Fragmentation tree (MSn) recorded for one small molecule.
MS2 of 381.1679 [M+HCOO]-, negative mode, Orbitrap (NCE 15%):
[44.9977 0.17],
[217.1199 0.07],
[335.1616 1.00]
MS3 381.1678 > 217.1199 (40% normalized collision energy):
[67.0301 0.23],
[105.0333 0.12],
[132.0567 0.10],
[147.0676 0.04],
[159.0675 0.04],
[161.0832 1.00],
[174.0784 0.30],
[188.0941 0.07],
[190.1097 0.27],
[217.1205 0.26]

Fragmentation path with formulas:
C19H21N6O3- -(C9H8O3)-> C10H13N6-
Formula	C18H20N6O
Smiles	Cc1nc(NCCNC(=O)Cc2ccccc2)cc(-n2cccn2)n1
